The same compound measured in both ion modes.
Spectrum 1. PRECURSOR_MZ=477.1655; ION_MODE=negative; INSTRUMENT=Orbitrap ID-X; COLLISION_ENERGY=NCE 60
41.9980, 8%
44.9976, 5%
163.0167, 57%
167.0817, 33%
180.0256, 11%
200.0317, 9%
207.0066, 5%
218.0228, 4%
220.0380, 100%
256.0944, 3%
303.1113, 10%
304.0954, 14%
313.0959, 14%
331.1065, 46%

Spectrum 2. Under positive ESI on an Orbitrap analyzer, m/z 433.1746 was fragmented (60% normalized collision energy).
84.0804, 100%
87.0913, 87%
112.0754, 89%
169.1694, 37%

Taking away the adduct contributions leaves 432.1673 from 477.1655 as [M+HCOO]-, 432.1673 from 433.1746 as [M+H]+.
Candidate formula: C20H24F4N2O4. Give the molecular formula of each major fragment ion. from the [M+HCOO]- precursor, 44.9976 CHO2-, 41.9980 CNO-. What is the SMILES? CC(C)(C)OC(=O)N1CCC(C(=O)NCC(=O)c2ccc(F)c(C(F)(F)F)c2)CC1.
